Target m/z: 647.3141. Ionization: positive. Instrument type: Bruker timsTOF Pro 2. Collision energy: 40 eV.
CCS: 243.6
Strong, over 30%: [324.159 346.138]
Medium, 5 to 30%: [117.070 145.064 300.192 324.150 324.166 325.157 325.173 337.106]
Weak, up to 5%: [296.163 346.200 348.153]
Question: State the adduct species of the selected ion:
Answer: [2M+H]+
Question: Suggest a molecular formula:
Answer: C20H21NO3
Question: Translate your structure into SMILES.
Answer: CN(CC1COc2ccccc2O1)C(=O)C1(c2ccccc2)CC1
Question: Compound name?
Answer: N-[(2,3-dihydro-1,4-benzodioxin-2-yl)methyl]-N-methyl-1-phenylcyclopropane-1-carboxamide
